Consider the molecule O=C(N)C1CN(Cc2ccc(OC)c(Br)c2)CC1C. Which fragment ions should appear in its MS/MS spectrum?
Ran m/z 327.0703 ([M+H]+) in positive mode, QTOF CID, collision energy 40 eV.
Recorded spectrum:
m/z 77.0394 I 8
m/z 105.0341 I 12
m/z 198.9756 I 100
